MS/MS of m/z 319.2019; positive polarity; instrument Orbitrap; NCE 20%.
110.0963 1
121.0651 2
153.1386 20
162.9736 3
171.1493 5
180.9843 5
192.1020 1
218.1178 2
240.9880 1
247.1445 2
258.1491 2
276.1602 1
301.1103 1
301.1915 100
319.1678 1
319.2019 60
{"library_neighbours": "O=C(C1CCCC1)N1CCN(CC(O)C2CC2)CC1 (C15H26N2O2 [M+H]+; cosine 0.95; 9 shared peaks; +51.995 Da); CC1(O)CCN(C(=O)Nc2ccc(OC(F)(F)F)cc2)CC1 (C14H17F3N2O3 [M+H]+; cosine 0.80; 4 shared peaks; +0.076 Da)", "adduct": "[M+H]+", "neutral_mass": "318.1943", "candidate_formulas": "C18H26N2O3 (+0.9 ppm), C8H24F2N8O3 (+2.1 ppm), C13H27ClN6O (+3.6 ppm); 10 CHNOPSFCl formulas within 5 ppm", "formula": "C18H26N2O3", "precursor_ion": "C18H27N2O3+", "fragments": "301.1915 C18H25N2O2+, 171.1493 C9H19N2O+, 153.1386 C9H17N2+", "smiles": "COc1ccc(CC(=O)N2CCN(CC(O)C3CC3)CC2)cc1"}
